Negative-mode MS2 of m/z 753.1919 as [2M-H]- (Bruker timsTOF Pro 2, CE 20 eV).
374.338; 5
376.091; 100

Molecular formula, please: C18H14F3N3O3. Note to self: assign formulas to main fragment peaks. 376.091 C18H13F3N3O3-.
